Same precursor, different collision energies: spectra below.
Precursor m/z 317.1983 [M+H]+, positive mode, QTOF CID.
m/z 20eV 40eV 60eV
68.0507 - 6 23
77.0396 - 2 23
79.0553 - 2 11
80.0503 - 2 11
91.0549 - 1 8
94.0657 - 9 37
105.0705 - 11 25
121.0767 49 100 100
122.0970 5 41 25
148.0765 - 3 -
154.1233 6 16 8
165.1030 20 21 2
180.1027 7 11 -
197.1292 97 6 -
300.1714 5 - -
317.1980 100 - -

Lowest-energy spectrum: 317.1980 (C17H25N4O2+) on top. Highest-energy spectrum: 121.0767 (C7H9N2+) on top.
fragments: 197.1292 C10H17N2O2+, 180.1027 C10H14NO2+, 165.1030 C9H13N2O+, 154.1233 C9H16NO+, 122.0970 C8H12N+, 121.0767 C7H9N2+, 105.0705 C8H9+, 94.0657 C6H8N+
formula: C17H24N4O2
smiles: COC1C2CC3CN(C(=O)NC4CCCc5cn[nH]c54)C1C3C2
